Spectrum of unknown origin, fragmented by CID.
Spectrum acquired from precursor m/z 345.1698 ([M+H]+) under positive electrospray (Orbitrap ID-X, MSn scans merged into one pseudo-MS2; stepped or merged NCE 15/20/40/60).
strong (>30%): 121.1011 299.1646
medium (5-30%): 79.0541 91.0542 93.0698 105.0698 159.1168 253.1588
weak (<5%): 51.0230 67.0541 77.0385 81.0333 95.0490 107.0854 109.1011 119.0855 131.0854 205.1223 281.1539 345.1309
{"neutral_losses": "CH2O2 (formic acid (or H2O + CO)) to 299.1646", "formula": "C20H24O5", "rdbe": "9", "np_class": "Terpenoids / Diterpenoids / Halimane diterpenoids", "groups": "lactone; furan", "smiles": "CC1CCC2(C)C3(C)CCC2(OC3=O)C12CC(c1ccoc1)OC2=O", "name": "Isochiliolide lactone"}
